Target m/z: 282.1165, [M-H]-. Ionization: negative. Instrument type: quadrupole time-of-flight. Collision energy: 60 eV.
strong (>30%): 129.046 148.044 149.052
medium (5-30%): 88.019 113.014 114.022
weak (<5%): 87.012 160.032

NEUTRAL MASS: 283.1233
PRECURSOR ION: C15H13FN5-
FRAGMENTS: 149.052 C8H6FN2-, 148.044 C8H5FN2-, 129.046 C8H5N2-
FORMULA: C15H14FN5
RDBE: 11
GROUPS: tertiary amine, benzene ring, imidazole, pyrimidine, aryl fluoride
NAME: 4-fluoro-2-({5H,6H,7H,8H-pyrido[3,4-d]pyrimidin-7-yl}methyl)-1H-1,3-benzodiazole
SMILES: Fc1cccc2[nH]c(CN3CCc4cncnc4C3)nc12
